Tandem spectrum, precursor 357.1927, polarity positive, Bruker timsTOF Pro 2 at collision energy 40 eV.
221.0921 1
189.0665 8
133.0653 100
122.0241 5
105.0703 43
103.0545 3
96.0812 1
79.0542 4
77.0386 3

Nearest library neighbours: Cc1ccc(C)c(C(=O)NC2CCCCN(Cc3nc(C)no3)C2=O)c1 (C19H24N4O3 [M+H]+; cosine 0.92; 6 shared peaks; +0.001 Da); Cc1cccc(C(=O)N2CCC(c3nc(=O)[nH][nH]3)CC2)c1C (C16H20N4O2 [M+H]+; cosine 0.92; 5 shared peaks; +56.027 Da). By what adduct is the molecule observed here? [M+H]+. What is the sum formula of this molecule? C19H24N4O3. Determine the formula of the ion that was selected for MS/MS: C19H25N4O3+. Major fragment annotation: 189.0665 C10H9N2O2+; 133.0653 C9H9O+; 105.0703 C8H9+; 79.0542 C6H7+. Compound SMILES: c1cc(C)c(C)c(C(=O)NC2CCCCN(Cc3nc(C)no3)C2=O)c1.
